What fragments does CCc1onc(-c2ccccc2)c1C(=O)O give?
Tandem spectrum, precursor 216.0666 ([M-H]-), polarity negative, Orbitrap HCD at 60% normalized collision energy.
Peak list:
116.0501 6 <C8H6N->
115.0423 14 <C8H5N->
96.0450 100 <C5H6NO->
78.0344 2 <C5H4N->
69.0341 6
65.9981 10 <C3NO->
55.0185 5
52.0188 4
41.0029 6
40.0189 14
